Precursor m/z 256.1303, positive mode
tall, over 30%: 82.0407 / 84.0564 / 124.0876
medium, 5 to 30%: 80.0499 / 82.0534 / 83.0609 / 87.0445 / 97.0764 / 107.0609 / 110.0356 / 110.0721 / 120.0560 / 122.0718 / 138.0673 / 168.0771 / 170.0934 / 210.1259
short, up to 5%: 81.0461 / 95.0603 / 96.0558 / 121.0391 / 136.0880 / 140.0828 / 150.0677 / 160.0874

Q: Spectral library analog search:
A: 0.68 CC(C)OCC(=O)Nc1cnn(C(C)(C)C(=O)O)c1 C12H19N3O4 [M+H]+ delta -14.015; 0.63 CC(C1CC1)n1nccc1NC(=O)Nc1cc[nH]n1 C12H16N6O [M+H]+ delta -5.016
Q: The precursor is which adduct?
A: [M+H]+
Q: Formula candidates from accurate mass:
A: C8H18FN3O5 (-0.1 ppm), C9H22NO5P (-2.1 ppm), C11H17N3O4 (+4.4 ppm), C9H14FN7O (-5.3 ppm); 16 CHNOPSFCl formulas within 10 ppm
Q: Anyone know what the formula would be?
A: C11H17N3O4
Q: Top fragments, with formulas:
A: 124.0876 C6H10N3+; 110.0356 C4H4N3O+; 97.0764 C5H9N2+; 84.0564 C3H6N3+; 82.0407 C3H4N3+
Q: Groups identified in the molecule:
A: carboxylic acid; amide; methoxy; pyrazole
Q: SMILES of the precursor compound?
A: COCCC(=O)Nc1cnn(C(C)(C)C(=O)O)c1
Q: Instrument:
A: Bruker timsTOF Pro 2
Q: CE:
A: 40 eV
